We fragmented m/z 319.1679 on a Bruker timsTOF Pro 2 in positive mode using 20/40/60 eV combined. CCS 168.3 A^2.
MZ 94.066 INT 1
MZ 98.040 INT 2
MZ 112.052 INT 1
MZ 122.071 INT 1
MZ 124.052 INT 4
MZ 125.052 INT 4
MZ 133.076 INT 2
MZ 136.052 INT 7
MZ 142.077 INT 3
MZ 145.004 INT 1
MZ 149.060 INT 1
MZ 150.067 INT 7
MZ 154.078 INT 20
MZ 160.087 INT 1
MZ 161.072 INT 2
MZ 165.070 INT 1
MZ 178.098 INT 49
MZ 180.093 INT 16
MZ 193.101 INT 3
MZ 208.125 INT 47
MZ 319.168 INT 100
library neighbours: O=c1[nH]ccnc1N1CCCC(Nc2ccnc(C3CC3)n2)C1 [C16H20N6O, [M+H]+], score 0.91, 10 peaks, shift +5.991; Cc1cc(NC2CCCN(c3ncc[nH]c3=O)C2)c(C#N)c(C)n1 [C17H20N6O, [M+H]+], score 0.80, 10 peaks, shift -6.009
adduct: [M+H]+
neutral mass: 318.1604
formula: C15H19FN6O
fragments: 208.125 C11H15FN3+; 178.098 C9H12N3O+; 154.078 C7H9FN3+
smiles: CCc1ncnc(NC2CCCN(c3ncc[nH]c3=O)C2)c1F
